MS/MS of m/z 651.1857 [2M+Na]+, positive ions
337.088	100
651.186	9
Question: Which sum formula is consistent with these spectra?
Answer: C16H12F2N4O
Question: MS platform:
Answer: Bruker timsTOF Pro 2
Question: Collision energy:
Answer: 20 eV
Question: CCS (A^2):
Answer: 230.8
